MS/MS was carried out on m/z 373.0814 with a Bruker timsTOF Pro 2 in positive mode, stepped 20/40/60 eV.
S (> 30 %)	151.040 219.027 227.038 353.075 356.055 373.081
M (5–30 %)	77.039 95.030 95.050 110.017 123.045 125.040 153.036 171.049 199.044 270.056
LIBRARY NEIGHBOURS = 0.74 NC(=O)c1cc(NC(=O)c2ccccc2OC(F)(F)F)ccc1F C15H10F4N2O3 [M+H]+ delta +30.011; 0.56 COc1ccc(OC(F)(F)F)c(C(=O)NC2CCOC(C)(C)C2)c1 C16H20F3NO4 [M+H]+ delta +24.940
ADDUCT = [M+H]+
FORMULA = C16H12F4N2O4
NEUTRAL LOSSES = H3N (ammonia) to 356.055; FH (hydrogen fluoride) to 353.075
SMILES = COc1ccc(OC(F)(F)F)c(C(=O)Nc2ccc(F)c(C(N)=O)c2)c1
